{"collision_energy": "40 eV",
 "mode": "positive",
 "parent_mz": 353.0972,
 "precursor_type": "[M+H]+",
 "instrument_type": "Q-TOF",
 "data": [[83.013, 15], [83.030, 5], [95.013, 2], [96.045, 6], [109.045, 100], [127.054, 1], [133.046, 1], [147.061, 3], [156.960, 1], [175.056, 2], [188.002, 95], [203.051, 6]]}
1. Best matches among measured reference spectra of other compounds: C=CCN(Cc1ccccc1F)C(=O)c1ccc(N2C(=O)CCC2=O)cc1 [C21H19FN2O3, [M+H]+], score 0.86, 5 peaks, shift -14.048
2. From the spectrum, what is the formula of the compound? C16H17FN2O4S
3. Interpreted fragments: 203.051 C12H8FO2+; 188.002 C6H6NO4S+; 109.045 C7H6F+; 96.045 C5H6NO+
4. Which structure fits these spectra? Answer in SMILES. CNS(=O)(=O)c1cc(C(=O)N(Cc2cccc(F)c2)C2CC2)co1
